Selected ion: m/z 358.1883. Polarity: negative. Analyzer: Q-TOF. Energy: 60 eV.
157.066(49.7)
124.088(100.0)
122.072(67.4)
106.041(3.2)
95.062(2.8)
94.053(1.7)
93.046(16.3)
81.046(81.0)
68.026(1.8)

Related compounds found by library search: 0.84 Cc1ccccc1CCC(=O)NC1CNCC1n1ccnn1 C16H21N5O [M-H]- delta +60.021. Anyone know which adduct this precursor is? [M+HCOO]-. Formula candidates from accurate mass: C17H23N5O (-0.5 ppm), C9H25ClFN9 (-1.4 ppm), C17H28FNOS (+8.1 ppm), C9H24FN7O4 (+8.7 ppm); 17 CHNOPSFCl formulas within 10 ppm. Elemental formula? C17H23N5O. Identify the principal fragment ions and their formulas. 157.066 C11H9O-, 124.088 C6H10N3-, 122.072 C6H8N3-, 93.046 C5H5N2-, 81.046 C4H5N2-. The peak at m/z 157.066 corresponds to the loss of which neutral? C7H15N5O2. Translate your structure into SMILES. Cc1ccc(CCC(=O)NC2CNCC2n2ccnn2)c(C)c1. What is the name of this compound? 3-(2,4-dimethylphenyl)-N-[(3R,4S)-4-(1H-1,2,3-triazol-1-yl)pyrrolidin-3-yl]propanamide.
